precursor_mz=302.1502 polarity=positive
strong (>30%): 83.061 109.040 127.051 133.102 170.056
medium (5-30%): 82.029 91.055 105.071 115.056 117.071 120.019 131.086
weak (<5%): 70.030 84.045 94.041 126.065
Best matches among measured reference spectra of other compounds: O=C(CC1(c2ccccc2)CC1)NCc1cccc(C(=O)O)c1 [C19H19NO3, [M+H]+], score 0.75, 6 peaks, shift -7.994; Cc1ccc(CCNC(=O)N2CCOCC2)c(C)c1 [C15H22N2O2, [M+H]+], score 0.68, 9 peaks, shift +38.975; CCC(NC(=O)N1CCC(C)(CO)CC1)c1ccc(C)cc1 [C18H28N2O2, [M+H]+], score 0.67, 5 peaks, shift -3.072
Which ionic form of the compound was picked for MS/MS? [M+H]+
What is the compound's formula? C16H19N3O3
Proposed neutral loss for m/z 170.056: C10H12
Do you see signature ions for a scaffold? 91.055 = benzyl/tropylium
Translate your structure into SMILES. Cc1cc(C)cc(C(C)NC(=O)c2c(C(=O)O)cnn2C)c1
Instrument: Bruker timsTOF Pro 2
Which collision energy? 40 eV
CCS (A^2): 180.4
